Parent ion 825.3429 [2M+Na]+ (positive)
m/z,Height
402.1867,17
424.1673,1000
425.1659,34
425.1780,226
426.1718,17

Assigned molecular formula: C21H27N3O3S. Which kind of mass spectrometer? Bruker timsTOF Pro 2. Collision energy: stepped 20/40/60 eV. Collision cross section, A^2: 282.5.
